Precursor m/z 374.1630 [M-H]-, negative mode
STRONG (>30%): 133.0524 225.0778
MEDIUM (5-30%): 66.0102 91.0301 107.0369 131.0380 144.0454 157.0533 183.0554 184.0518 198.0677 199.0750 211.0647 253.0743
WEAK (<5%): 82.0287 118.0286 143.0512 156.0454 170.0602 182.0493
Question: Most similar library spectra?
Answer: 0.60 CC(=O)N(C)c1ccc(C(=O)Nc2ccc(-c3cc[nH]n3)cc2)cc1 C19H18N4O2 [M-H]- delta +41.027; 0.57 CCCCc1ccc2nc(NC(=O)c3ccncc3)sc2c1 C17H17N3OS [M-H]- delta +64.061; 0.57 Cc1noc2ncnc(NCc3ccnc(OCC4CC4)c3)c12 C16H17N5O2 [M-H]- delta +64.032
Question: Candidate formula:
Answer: C21H21N5O2
Question: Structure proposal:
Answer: COc1ccc(C2C(C(=O)Nc3ccccc3C)=C(C)Nc3ncnn32)cc1
Question: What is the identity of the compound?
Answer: 7-(4-methoxyphenyl)-5-methyl-N-(2-methylphenyl)-4H,7H-[1,2,4]triazolo[1,5-a]pyrimidine-6-carboxamide
Question: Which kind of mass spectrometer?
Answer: Bruker timsTOF Pro 2
Question: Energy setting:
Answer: 60 eV
Question: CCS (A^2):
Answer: 193.4
